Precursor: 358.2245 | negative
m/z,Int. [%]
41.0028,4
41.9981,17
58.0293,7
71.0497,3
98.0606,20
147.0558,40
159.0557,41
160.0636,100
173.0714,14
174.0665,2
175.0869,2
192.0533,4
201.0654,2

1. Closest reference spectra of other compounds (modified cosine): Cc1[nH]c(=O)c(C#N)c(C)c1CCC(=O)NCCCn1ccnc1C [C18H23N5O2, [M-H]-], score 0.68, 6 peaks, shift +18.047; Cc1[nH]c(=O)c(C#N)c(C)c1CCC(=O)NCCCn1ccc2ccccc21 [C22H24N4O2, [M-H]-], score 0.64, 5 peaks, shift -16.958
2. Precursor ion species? [M-H]-
3. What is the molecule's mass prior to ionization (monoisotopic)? 359.2321
4. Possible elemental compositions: C16H33ClF3N3 (+0.7 ppm), C19H29N5O2 (-1.0 ppm), C11H31ClFN9O (-1.8 ppm), C14H29F4N5O (+2.7 ppm), C14H32F3N5S (-3.5 ppm); 10 CHNOPSFCl formulas within 5 ppm
5. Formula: C19H29N5O2
6. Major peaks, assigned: 173.0714 C10H9N2O-, 159.0557 C9H7N2O-, 147.0558 C8H7N2O-, 98.0606 C5H8NO-, 71.0497 C4H7O-, 58.0293 C2H4NO-, 41.9981 CNO-, 41.0028 C2HO-
7. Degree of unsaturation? 8
8. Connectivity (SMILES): Cc1[nH]c(=O)c(C#N)c(C)c1CCC(=O)NCC(C)N1CCN(C)CC1
9. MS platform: Orbitrap ID-X
10. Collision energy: 60% (normalized)
